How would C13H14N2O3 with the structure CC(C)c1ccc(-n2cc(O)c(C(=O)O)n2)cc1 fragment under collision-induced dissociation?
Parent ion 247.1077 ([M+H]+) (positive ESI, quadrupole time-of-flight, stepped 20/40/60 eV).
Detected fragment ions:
77.039,79 [C6H5+] 78.047,57 [C6H6+] 91.054,242 [C7H7+] 103.055,59 [C8H7+] 104.062,139 [C8H8+] 119.087,52 [C9H11+] 130.066,26 131.073,66 132.045,64 132.082,21 146.097,58 229.097,1000 [C13H13N2O2+]
Ion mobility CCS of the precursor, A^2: 159.2
